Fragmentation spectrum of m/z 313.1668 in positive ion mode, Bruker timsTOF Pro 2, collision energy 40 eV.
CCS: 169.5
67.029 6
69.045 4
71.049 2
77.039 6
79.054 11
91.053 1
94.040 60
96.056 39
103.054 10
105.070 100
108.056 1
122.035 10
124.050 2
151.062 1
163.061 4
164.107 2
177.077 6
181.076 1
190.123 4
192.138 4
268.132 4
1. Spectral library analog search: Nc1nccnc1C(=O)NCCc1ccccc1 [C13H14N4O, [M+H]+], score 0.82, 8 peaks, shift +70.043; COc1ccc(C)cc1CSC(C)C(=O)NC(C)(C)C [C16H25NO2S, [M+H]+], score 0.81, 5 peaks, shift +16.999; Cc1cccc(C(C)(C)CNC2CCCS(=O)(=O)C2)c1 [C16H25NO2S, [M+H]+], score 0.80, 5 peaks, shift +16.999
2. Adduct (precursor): [M+H]+
3. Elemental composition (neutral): C17H20N4O2
4. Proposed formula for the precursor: C17H21N4O2+
5. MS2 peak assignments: 105.070 C8H9+, 96.056 C4H6N3+, 94.040 C4H4N3+
6. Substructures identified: amide, benzene ring
7. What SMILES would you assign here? Nc1nccnc1C(=O)N(CCc1ccccc1)C1CCOC1
